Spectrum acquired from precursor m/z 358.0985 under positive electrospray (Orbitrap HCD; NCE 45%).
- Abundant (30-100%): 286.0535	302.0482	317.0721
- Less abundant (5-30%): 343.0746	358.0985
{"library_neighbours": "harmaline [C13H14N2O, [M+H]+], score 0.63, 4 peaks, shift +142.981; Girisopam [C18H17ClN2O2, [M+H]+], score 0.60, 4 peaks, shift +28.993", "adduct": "[M+H]+", "neutral_mass": "357.0901", "formula": "C16H12F5N3O", "precursor_ion": "C16H13F5N3O+", "fragments": "343.0746 C15H10F5N3O+", "smiles": "COc1ccc(-c2c(C)nn3c(C(F)(F)F)cc(C)nc23)c(F)c1F"}
